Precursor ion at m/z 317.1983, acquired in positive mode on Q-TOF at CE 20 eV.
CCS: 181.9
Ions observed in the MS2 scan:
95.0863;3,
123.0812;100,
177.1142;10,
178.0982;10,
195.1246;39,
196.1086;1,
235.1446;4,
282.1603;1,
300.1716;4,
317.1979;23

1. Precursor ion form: [M+H]+
2. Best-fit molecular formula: C17H24N4O2
3. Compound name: 2-cyclohexylidene-N-[(2R,3R)-2-(1-methyl-1H-pyrazol-5-yl)-6-oxopiperidin-3-yl]acetamide
4. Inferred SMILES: Cn1nccc1C1NC(=O)CCC1NC(=O)C=C1CCCCC1
